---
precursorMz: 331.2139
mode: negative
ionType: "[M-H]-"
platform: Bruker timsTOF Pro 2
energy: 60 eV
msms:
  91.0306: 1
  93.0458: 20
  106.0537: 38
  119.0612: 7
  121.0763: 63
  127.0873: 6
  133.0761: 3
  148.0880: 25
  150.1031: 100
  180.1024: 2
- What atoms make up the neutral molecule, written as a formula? C18H28N4O2
- Connectivity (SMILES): CCCC(=O)N1CCCCC1C(=O)N1CCC(c2c[nH]cn2)CC1
- Give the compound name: 1-{2-[4-(1H-imidazol-4-yl)piperidine-1-carbonyl]piperidin-1-yl}butan-1-one
